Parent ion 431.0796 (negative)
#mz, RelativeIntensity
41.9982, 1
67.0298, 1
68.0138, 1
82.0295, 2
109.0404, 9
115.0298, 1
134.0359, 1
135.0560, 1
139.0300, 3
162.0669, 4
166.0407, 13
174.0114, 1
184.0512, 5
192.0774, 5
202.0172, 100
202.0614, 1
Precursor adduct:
[M+Cl]-
Enter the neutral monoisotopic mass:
396.1102
Candidate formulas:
C19H17ClN6O2 (+0.1 ppm), C16H21Cl2F3N4 (+1.7 ppm), C13H18F6N2O5 (-4.5 ppm); 92 CHNOPSFCl formulas within 5 ppm
Which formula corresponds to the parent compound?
C19H17ClN6O2
PRECURSOR_FORMULA:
C19H17Cl2N6O2-
Write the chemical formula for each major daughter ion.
202.0172 C10H5ClN3-, 166.0407 C10H4N3-, 109.0404 C5H5N2O-
Structure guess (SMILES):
CC(=O)c1cc(C(=O)NC(C)Cn2ccc(-c3ccc(C#N)c(Cl)c3)n2)[nH]n1
MS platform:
Orbitrap ID-X
CE:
NCE 60
